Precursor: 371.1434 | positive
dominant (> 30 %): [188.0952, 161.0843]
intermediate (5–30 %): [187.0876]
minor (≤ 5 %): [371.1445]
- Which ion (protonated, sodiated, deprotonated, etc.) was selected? [M+H]+
- What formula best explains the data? C20H22N2O3S
- Major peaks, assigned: 188.0952 C11H12N2O+, 187.0876 C11H11N2O+
- Chemical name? N-(2-ethyl-4-oxo-1,4-dihydroquinolin-6-yl)-3-(propan-2-yl)benzene-1-sulfonamide
- Any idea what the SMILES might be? CCc1cc(=O)c2cc(NS(=O)(=O)c3cccc(C(C)C)c3)ccc2[nH]1
- Which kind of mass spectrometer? Bruker timsTOF Pro 2
- Which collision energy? 40 eV
- CCS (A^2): 196.3
